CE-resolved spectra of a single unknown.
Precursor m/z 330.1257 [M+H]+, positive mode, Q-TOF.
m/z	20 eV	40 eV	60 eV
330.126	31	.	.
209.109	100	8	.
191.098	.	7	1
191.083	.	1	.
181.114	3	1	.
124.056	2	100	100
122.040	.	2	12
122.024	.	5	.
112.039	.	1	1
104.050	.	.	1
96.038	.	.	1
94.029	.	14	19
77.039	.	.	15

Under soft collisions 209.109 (C11H14FN2O+) leads; under hard collisions 124.056 (C7H7FN+) leads.
{"fragments": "209.109 C11H14FN2O+, 124.056 C7H7FN+, 122.040 C7H5FN+", "formula": "C17H16FN3O3", "name": "N-[1-(2-fluorophenyl)-2-oxopyrrolidin-3-yl]-3-hydroxy-N-methylpyridine-2-carboxamide", "smiles": "Fc1ccccc1N1CCC(N(C)C(=O)c2ncccc2O)C1=O"}
